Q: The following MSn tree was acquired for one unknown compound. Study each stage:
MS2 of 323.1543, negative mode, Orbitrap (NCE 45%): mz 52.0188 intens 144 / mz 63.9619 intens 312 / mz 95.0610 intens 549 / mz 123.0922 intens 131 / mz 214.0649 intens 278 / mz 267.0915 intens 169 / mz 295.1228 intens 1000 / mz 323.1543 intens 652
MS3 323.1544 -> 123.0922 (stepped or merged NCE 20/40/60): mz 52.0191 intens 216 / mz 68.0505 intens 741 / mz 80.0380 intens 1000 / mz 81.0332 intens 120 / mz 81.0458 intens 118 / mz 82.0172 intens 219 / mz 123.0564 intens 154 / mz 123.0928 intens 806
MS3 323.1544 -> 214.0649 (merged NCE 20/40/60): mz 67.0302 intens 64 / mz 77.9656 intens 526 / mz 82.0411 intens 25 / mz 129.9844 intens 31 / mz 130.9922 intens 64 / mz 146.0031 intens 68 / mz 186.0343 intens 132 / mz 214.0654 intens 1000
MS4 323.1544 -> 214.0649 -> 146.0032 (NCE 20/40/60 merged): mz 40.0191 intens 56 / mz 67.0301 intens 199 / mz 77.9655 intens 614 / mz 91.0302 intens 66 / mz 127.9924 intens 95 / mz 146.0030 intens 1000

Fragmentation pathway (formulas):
C15H23N4O2S- -(C8H12N2O2S)-> C7H11N2-
C15H23N4O2S- -(C7H11N)-> C8H12N3O2S- -(C5H8)-> C3H4N3O2S-
- Ion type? [M-H]-
- Composition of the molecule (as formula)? C15H24N4O2S
- Inferred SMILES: O=S(=O)(NC1CCNC12CCC2)c1ccnn1CC1CCC1
